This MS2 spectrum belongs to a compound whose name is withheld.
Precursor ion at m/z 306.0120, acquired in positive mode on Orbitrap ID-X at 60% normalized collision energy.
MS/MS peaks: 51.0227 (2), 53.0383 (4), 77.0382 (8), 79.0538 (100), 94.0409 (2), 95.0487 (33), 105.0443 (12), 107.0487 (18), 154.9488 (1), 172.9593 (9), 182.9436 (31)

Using [M+H-H2O]+, the arithmetic 306.0120 + 17.0033 gives 323.0153 Da for M.
The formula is C14H14BrNO3 (-1.3 ppm, RDBE 8).
Given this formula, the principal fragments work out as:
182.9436 C7H4BrO+, loss of C7H9NO
107.0487 C7H7O+, loss of C7H6BrNO
95.0487 C6H7O+, loss of C8H6BrNO
79.0538 C6H7+, loss of C8H6BrNO2
77.0382 C6H5+, loss of C8H8BrNO2; phenyl
53.0383 C4H5+, loss of C10H8BrNO2
It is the C14H14BrNO3 compound drawn as O=C(NCCC(O)c1ccoc1)c1cccc(Br)c1.
